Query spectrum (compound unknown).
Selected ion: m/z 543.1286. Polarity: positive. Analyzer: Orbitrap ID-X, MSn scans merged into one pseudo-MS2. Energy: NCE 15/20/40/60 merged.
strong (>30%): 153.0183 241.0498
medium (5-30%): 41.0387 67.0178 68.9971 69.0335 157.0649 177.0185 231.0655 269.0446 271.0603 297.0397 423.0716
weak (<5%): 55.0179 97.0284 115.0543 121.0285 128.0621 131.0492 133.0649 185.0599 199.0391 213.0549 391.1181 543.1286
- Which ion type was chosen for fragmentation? [M+H]+
- Identify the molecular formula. C30H22O10
- Assign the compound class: Flavonoids / Biflavonoids and polyflavonoids
- Proposed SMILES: c1cc(C2Oc3cc(O)cc(O)c3C(=O)C2c2c(O)cc(O)c3c2OC(c2ccc(O)cc2)CC3=O)ccc1O
